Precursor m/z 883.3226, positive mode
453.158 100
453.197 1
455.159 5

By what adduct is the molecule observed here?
[2M+Na]+
Provide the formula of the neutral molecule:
C21H26N4O4S
Instrument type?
Bruker timsTOF Pro 2
CE:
40 eV
Collision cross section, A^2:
281.8
